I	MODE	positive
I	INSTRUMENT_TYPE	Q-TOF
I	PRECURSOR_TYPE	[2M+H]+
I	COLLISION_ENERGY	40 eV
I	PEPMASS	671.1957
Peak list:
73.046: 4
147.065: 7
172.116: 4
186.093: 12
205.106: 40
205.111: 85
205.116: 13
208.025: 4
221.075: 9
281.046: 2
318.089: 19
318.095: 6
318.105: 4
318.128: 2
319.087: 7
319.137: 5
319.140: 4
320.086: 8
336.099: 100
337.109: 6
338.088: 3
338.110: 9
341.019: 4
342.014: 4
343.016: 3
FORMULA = C15H17N3O4S
SMILES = O=C(O)CCC1Cc2ccccc2N(S(=O)(=O)c2c[nH]cn2)C1
